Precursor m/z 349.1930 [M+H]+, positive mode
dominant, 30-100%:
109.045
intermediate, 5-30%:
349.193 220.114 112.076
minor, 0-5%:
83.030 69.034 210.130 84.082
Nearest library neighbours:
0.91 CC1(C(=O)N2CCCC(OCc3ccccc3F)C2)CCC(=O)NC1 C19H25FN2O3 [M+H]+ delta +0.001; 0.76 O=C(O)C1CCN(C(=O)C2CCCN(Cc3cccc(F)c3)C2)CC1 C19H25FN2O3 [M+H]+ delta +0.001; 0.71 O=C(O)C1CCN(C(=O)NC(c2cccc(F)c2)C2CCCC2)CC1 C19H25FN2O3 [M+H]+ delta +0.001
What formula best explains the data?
C19H25FN2O3
Major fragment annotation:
220.114 C13H15FNO+; 112.076 C6H10NO+; 109.045 C7H6F+; 69.034 C4H5O+
Molecular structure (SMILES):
CC1CC(=O)NC(C(=O)N2CCC(OCc3ccc(F)cc3)CC2)C1
Known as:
(4S,6S)-6-{4-[(4-fluorophenyl)methoxy]piperidine-1-carbonyl}-4-methylpiperidin-2-one
MS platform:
Bruker timsTOF Pro 2
Which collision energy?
20/40/60 eV combined
Collision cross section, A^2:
175.9
